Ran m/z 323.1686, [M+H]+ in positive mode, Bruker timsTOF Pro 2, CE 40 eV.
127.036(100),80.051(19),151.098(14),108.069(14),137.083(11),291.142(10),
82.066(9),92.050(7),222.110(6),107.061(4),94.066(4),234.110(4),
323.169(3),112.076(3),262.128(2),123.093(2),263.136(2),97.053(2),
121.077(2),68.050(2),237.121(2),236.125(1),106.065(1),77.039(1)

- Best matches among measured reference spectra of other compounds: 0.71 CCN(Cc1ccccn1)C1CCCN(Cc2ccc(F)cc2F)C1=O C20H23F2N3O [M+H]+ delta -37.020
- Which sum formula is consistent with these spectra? C16H20F2N4O
- Predicted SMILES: COC1CN(CCCc2c(F)cccc2F)CC1c1c[nH]nn1
